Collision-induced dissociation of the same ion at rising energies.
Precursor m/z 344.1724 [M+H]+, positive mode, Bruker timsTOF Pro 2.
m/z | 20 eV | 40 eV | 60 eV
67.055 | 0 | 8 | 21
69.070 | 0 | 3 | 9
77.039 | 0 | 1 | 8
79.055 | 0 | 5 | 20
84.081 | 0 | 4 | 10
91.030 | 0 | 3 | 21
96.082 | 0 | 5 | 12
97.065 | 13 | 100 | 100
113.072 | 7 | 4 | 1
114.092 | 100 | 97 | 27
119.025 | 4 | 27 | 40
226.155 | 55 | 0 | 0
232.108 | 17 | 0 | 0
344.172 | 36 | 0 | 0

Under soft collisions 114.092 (C6H12NO+) leads; under hard collisions 97.065 (C6H9O+) leads.
Fragment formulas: 232.108 C12H14N3O2+; 226.155 C11H20N3O2+; 119.025 C6H3N2O+; 114.092 C6H12NO+; 97.065 C6H9O+; 96.082 C6H10N+; 91.030 C5H3N2+; 79.055 C6H7+. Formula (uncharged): C17H21N5O3. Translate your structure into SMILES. C(NC(=O)c1cc(C#N)c[nH]1)(c1nc(C(C)C)no1)C1CCOCC1.
